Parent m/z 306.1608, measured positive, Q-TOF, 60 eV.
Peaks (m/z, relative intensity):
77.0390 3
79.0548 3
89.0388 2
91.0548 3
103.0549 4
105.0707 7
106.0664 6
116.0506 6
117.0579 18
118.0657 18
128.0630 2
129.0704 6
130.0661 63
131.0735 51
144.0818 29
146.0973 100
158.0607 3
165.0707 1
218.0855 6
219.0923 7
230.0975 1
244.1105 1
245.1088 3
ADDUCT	[M+H]+
FORMULA	C19H19N3O
SMILES	CC1CC(C(N)=O)c2ccccc2N1Cc1ccccc1C#N
